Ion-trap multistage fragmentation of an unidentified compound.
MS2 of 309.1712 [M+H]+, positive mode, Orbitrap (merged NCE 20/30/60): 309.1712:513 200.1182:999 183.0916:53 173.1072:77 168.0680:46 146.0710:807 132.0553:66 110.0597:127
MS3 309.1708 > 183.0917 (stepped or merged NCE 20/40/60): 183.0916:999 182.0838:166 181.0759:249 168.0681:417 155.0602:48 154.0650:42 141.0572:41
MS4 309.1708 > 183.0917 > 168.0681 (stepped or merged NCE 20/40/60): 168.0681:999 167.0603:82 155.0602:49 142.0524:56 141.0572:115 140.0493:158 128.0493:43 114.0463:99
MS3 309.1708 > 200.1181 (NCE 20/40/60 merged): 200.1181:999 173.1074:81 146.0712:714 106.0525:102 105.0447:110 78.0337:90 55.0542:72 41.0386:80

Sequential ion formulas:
C18H21N4O+ -(C6H10N2O)-> C12H11N2+ -(CH3)-> C11H8N2+
C18H21N4O+ -(C6H7NO)-> C12H14N3+
What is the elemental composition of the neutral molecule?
C18H20N4O
Resolved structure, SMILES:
Cc1cc(OCC2CCCN(c3cccnc3C#N)C2)ccn1
